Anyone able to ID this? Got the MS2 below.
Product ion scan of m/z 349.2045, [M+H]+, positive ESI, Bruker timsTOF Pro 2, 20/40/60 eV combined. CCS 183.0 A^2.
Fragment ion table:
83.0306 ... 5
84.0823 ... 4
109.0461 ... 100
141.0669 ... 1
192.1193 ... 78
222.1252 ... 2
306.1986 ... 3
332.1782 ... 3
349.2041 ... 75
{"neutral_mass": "348.1962", "precursor_ion": "C18H26FN4O2+", "fragments": "332.1782 C18H23FN3O2+, 192.1193 C12H15FN+, 109.0461 C7H6F+, 84.0823 C5H10N+", "neutral_losses": "H3N (ammonia) to 332.1782", "diagnostic_ions": "109.0461 = fluorobenzyl; 84.0823 = tetrahydropyridinium (piperidine type)", "formula": "C18H25FN4O2", "rdbe": "8", "groups": "amide, tertiary amine, urea, benzene ring, piperidine, pyrrolidine, aryl fluoride", "smiles": "NC(=O)N1CCC(NC(=O)C2CCCCN2Cc2ccc(F)cc2)C1", "name": "N-(1-carbamoylpyrrolidin-3-yl)-1-[(4-fluorophenyl)methyl]piperidine-2-carboxamide"}
